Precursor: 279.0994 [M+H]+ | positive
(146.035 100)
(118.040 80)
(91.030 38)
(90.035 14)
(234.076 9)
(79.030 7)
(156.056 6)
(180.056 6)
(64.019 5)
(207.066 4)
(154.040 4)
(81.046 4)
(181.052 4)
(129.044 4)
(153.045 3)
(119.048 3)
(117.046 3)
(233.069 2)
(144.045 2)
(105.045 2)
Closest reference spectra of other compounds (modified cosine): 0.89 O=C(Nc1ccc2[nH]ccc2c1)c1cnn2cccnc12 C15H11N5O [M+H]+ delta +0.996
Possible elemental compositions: C8H15ClF4N4 (0.0 ppm), C11H19FN2OS2 (-0.6 ppm), C14H10N6O (+1.9 ppm), C12H20FO2PS (+5.6 ppm); 34 CHNOPSFCl formulas within 10 ppm
Which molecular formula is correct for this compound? C14H10N6O
Which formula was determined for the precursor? C14H11N6O+
Can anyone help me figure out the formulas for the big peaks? 146.035 C7H4N3O+; 118.040 C6H4N3+
Which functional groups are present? amide, benzene ring, pyrazole, pyrimidine
Structure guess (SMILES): O=C(Nc1cccc2cn[nH]c12)c1cnn2cccnc12
Compound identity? N-(1H-indazol-7-yl)pyrazolo[1,5-a]pyrimidine-3-carboxamide
MS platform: Bruker timsTOF Pro 2
Collision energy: 60 eV
CCS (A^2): 158.4
